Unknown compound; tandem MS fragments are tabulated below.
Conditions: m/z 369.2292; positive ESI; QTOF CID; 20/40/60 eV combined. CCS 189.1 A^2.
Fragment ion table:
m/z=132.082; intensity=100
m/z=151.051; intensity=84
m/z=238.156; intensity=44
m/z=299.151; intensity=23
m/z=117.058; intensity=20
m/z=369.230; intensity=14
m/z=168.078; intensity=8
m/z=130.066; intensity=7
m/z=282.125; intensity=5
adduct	[M+H]+
formula	C21H28N4O2
smiles	CCC(CC)N(C(=O)c1cc2n(n1)CCCO2)C1CCCc2cccnc21
